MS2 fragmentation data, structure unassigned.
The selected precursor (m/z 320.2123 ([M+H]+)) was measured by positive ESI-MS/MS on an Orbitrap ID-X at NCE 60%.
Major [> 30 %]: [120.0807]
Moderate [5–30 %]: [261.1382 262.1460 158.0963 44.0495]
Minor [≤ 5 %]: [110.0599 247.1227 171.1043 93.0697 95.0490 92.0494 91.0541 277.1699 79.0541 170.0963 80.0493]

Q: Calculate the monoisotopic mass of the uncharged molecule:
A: 319.2048
Q: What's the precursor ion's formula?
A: C21H26N3+
Q: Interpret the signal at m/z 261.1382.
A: C18H17N2+
Q: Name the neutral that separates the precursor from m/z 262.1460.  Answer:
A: C3H8N
Q: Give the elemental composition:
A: C21H25N3
Q: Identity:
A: Dimebolin
Q: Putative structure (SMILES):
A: Cc1ccc2c(c1)c1c(n2CCc2ccc(C)nc2)CCN(C)C1
